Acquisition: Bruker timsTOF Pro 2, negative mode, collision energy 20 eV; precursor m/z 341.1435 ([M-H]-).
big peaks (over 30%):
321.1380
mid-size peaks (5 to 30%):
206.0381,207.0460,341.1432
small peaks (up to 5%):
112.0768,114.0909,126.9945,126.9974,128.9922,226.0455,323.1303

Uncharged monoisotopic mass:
342.1510
Deduce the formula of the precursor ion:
C17H23ClFN2O2-
Q: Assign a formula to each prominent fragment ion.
321.1380 C17H22ClN2O2-, 206.0381 C11H9ClNO-
Propose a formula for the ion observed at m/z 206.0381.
C11H9ClNO-
Losses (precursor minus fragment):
FH (hydrogen fluoride) to 321.1380
Proposed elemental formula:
C17H24ClFN2O2
Rings/DBs:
6
Groups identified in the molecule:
alcohol, urea, benzene ring, piperidine, aryl fluoride, aryl chloride
Top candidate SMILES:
CC(C)C(NC(=O)N1CCCC(CO)C1)c1ccc(Cl)cc1F
